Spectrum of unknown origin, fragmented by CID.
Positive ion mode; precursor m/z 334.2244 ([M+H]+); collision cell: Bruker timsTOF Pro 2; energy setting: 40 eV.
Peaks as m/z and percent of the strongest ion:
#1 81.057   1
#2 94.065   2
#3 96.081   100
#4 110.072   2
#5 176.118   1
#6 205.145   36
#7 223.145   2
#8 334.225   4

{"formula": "C17H27N5O2", "groups": "amide, tertiary amine, piperidine, morpholine", "smiles": "O1CCN(C(=O)CN2CCC(c3nnc4n3CCC4)CC2)CC1C"}
